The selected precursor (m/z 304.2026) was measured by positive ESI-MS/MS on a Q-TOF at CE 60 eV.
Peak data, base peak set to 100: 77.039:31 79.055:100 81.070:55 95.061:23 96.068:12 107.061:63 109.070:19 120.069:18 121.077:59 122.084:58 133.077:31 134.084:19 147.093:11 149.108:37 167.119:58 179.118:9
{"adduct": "[M+H]+", "neutral_mass": "303.1947", "formula": "C17H25N3O2", "rdbe": "7", "smiles": "CC(C(=O)NCC1CCCOC1c1nccn1C)=C1CCC1"}
